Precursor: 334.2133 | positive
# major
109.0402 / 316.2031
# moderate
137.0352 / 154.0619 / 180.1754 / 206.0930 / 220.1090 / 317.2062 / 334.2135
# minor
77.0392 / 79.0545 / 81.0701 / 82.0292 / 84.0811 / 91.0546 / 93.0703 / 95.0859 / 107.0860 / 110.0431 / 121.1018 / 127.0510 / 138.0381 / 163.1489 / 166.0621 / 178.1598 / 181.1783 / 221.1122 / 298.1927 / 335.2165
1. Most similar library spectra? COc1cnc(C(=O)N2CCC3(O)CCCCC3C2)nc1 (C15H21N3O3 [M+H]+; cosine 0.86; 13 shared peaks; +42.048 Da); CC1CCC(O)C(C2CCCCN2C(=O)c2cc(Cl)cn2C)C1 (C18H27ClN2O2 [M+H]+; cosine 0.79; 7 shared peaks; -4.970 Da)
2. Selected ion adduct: [M+H]+
3. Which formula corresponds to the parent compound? C18H27N3O3
4. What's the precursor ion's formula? C18H28N3O3+
5. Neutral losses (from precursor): H2O (water) to 316.2031
6. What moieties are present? amide; alcohol; methoxy; piperidine; pyrimidine
7. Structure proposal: COc1cnc(C(=O)N2CCCCC2C2CC(C)CCC2O)nc1
8. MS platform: Bruker timsTOF Pro 2
9. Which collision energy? stepped 20/40/60 eV
10. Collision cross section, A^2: 178.5
